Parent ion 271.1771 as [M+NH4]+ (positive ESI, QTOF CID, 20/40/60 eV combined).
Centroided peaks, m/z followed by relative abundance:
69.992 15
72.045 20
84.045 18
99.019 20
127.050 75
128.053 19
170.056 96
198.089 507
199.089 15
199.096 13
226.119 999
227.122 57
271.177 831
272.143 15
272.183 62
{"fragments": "226.119 C10H16N3O3+; 198.089 C8H12N3O3+; 127.050 C5H7N2O2+", "formula": "C12H19N3O3", "name": "2-(methoxymethyl)-1-[(5-methyl-1,3-oxazol-2-yl)methyl]pyrrolidine-2-carboxamide", "smiles": "c1(C)cnc(CN2CCCC2(COC)C(N)=O)o1"}
